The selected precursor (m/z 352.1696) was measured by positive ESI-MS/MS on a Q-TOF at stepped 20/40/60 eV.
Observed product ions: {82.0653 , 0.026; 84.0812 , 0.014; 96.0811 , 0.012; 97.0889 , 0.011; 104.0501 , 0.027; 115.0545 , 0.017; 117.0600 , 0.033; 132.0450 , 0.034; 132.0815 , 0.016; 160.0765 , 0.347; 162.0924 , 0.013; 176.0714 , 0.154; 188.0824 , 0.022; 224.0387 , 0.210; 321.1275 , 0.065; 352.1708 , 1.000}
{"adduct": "[M+H]+", "formula": "C17H25N3O3S", "smiles": "CNCC1CCCN(S(=O)(=O)c2ccc(N3CCCC3=O)cc2)C1"}
